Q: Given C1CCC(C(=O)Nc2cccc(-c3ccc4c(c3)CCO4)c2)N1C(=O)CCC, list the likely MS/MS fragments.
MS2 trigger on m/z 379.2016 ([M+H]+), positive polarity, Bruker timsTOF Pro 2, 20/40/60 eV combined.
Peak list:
ProductMz|height
70.065|1.00
140.107|0.78
168.102|0.38
Ion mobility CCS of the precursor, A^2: 211.7
